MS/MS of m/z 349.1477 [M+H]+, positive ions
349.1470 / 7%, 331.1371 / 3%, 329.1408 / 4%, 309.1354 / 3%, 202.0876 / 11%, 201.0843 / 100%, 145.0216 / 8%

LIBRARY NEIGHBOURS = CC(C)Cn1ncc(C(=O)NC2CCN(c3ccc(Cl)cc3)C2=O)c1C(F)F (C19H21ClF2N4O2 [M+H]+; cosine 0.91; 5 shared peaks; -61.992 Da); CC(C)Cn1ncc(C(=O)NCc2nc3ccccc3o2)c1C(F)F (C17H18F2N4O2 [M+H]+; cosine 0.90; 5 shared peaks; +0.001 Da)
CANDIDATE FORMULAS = C17H18F2N4O2 (+1.8 ppm), C14H24F4O3S (+6.3 ppm), C12H27ClFN2O4P (+6.7 ppm), C17H23F3O2S (+9.6 ppm), C22H18F2N2 (-9.7 ppm); 74 CHNOPSFCl formulas within 10 ppm
FORMULA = C17H18F2N4O2
FRAGMENTS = 329.1408 C17H18FN4O2+, 309.1354 C17H17N4O2+, 201.0843 C9H11F2N2O+, 145.0216 C5H3F2N2O+
NEUTRAL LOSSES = FH (hydrogen fluoride) to 329.1408
SMILES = c12c(cccc1NC(=O)c1cnn(CC(C)C)c1C(F)F)CNC2=O
INSTRUMENT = Bruker timsTOF Pro 2
COLLISION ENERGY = 20 eV
CCS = 177.5
